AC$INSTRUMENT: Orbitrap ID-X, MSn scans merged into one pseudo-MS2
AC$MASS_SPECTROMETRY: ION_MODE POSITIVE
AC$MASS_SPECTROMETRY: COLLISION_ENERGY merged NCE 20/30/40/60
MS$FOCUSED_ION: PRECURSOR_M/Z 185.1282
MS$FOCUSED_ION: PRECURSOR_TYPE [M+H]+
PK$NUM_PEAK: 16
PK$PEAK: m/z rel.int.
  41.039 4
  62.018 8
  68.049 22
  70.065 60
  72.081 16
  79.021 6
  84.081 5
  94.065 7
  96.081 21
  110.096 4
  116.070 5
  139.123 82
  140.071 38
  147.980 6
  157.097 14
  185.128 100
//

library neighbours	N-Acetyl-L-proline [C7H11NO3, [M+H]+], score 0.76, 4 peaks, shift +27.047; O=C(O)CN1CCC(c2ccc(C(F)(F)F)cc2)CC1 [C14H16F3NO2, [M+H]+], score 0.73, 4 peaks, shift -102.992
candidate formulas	C9H16N2O2 (-1.4 ppm)
formula	C9H16N2O2
precursor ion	C9H17N2O2+
diagnostic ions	70.065 = pyrrolinium (proline/pyrrolidine immonium)
smiles	O=C(O)C1CCCN1C1CCNC1
